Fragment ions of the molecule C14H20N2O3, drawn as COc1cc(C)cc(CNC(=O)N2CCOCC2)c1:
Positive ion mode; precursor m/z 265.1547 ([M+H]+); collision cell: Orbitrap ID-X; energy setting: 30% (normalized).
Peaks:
w 0-5%	70.029
m 5-30%	70.065	114.055
s 30-100%	88.076	135.081
